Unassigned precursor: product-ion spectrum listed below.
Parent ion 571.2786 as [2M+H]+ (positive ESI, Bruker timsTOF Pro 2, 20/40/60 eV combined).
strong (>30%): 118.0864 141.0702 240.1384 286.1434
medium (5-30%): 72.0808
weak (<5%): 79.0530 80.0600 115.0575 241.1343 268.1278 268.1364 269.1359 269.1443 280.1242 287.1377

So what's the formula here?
C17H19NO3
Top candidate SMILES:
CC(C)C(NC(=O)Cc1cccc2ccccc12)C(=O)O
